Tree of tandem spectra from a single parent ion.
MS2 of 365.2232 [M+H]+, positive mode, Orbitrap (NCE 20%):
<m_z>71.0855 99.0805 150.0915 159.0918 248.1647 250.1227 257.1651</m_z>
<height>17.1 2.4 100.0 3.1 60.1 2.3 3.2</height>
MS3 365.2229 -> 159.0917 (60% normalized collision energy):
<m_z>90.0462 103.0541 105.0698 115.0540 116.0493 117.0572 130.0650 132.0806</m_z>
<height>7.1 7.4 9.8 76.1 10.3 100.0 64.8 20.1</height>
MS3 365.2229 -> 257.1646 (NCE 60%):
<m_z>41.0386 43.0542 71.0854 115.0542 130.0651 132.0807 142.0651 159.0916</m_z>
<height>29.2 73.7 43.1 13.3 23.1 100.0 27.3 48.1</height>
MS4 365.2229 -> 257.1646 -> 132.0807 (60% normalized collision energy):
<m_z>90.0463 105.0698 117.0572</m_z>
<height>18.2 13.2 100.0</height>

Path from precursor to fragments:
C23H29N2O2+ -(C13H18O2)-> C10H11N2+
C23H29N2O2+ -(C7H8O)-> C16H21N2O+ -(C7H11NO)-> C9H10N+
Elemental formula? C23H28N2O2. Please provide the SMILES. CCC(CC)C(=O)NCC(c1ccc(OC)cc1)c1c[nH]c2ccccc12.
